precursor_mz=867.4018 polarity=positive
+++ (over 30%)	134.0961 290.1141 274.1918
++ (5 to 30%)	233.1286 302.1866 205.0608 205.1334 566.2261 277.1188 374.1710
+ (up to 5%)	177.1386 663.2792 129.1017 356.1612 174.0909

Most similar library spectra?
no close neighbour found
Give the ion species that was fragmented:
[M+H]+
Formula:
C45H54N8O10
SMILES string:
CCC1NC(=O)C(NC(=O)c2ncccc2O)C(C)OC(=O)C(c2ccccc2)NC(=O)C2CC(=O)CCN2C(=O)C(Cc2ccc(N(C)C)cc2)N(C)C(=O)C2CCCN2C1=O
Compound:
Pristinamycin IA
Instrument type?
Orbitrap ID-X
Collision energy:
NCE 20
